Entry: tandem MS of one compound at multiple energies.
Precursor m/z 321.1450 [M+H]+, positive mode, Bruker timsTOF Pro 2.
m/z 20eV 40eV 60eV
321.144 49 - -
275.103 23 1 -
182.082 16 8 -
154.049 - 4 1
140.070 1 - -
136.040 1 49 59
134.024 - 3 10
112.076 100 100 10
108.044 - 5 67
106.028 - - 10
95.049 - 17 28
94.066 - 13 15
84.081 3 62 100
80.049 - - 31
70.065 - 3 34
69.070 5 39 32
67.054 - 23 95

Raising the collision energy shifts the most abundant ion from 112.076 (C6H10NO+) to 84.081 (C5H10N+).
{"formula": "C16H20N2O5", "smiles": "O=C1CCCCC(C(=O)Nc2ccc(O)c(C(=O)OCC)c2)N1"}
